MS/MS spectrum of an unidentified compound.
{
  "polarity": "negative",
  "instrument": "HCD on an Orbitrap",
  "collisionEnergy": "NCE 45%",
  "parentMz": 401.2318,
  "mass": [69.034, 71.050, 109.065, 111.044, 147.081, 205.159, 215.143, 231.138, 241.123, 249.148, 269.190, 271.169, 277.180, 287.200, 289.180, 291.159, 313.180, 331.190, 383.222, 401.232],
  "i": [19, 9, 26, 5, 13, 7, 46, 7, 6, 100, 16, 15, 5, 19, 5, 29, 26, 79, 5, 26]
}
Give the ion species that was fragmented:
[M-H]-
Best-fit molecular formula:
C24H34O5
Q: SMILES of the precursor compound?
CC(CCC(=O)O)C1CCC2C3C(=O)CC4CC(=O)CCC4(C)C3CC(=O)C12C
Name:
dehydrocholic acid
